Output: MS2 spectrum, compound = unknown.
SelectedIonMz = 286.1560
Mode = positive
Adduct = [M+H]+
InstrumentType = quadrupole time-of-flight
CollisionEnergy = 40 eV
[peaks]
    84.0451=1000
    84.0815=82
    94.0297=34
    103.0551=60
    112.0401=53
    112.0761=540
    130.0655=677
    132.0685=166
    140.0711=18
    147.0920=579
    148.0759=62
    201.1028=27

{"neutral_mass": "285.1477", "formula": "C16H19N3O2", "smiles": "CCc1ccccc1-c1noc(C2CC(=O)N(CC)C2)n1"}
